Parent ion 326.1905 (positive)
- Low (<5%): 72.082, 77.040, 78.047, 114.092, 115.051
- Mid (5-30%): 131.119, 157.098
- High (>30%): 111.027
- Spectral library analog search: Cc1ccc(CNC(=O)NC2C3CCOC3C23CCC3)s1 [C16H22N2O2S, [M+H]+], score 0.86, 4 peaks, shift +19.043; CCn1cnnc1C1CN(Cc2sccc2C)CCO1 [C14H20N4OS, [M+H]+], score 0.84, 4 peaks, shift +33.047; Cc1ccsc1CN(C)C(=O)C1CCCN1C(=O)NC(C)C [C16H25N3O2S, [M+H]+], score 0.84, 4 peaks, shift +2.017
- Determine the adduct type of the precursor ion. [M+H]+
- Which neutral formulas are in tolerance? C9H27N9S2 (+0.4 ppm), C14H21F2N7 (+1.8 ppm), C16H27N3O2S (+2.5 ppm), C15H32ClNO2S (-3.1 ppm); 26 CHNOPSFCl formulas within 10 ppm
- Suggest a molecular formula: C16H27N3O2S
- Major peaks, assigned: 157.098 C7H13N2O2+; 131.119 C6H15N2O+; 115.051 C4H7N2O2+; 114.092 C6H12NO+; 111.027 C6H7S+
- What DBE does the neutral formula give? 5
- Translate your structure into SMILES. Cc1ccc(CN(C(=O)NCCC(=O)NC(C)C)C(C)C)s1
- Instrument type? Bruker timsTOF Pro 2
- Collision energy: 40 eV
- CCS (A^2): 181.3
